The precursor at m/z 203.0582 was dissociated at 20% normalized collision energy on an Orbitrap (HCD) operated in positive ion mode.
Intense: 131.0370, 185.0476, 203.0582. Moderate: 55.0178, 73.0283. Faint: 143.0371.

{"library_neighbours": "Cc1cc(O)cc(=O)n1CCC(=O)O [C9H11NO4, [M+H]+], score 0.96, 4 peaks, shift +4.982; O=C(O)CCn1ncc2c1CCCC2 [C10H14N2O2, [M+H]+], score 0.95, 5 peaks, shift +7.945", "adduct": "[M+H]+", "neutral_mass": "202.0509", "formula": "C8H11ClN2O2", "fragments": "185.0476 C8H10ClN2O+; 143.0371 C6H8ClN2+; 131.0370 C5H8ClN2+; 73.0283 C3H5O2+; 55.0178 C3H3O+", "rdbe": "4", "smiles": "Cc1c(Cl)c(C)nn1CCC(=O)O"}
